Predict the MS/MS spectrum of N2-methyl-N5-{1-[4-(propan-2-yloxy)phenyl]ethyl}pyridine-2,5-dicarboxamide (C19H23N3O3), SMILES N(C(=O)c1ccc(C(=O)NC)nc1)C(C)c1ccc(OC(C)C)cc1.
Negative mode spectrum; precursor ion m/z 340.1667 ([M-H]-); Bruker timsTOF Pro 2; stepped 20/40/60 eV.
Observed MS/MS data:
135.0566 100 C7H7N2O-
340.1673 99 C19H22N3O3-
282.0884 27 C15H12N3O3-
118.0301 12 C7H4NO-
225.0665 8
78.0356 5 C5H4N-
121.0299 3
